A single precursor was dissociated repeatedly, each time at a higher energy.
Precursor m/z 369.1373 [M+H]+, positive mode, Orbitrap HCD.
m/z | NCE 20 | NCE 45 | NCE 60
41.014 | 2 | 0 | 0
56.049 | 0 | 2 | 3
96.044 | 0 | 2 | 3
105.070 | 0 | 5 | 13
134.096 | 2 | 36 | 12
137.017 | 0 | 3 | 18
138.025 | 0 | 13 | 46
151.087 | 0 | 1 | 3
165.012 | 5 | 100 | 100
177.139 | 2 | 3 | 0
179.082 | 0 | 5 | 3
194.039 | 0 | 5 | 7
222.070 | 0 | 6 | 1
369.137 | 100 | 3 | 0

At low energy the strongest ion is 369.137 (C19H21N4O2S+), but at high energy 165.012 (C7H5N2OS+) outgrows it.
- Molecular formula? C19H20N4O2S
- Inferred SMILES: O=C1NCCCN(C(=O)Cc2csc3nccn23)C1Cc1ccccc1
